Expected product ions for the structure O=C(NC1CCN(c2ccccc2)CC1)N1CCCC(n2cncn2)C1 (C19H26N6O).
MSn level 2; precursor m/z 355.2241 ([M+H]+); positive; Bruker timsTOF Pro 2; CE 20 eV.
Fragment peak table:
strong (>30%): 153.1140 [C7H13N4+] 203.1185 [C12H15N2O+]
medium (5-30%): 84.0816 [C5H10N+] 355.2250 [C19H27N6O+]
weak (<5%): 160.1129 [C11H14N+]
